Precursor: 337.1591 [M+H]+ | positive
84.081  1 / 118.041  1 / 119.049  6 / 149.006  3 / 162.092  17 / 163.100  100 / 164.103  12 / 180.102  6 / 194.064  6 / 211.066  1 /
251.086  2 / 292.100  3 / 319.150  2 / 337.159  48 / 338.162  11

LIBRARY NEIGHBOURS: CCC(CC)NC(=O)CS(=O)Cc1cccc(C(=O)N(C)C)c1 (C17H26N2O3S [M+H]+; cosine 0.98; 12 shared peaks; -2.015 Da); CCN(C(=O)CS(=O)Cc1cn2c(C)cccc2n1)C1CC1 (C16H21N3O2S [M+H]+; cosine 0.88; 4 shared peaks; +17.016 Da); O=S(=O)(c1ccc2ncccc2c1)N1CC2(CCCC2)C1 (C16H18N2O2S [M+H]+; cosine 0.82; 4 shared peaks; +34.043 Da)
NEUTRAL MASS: 336.1508
CANDIDATE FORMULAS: C17H24N2O3S (+3.2 ppm), C18H25O4P (+8.3 ppm), C16H23F3O4 (-9.0 ppm); 49 CHNOPSFCl formulas within 10 ppm
FORMULA: C17H24N2O3S
FRAGMENTS: 194.064 C10H12NOS+, 163.100 C10H13NO+, 162.092 C10H12NO+
SMILES: CN(C)C(=O)c1cccc(CS(=O)CC(=O)NC2CCCC2)c1
INSTRUMENT: Bruker timsTOF Pro 2
COLLISION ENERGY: 20 eV
CCS: 174.7
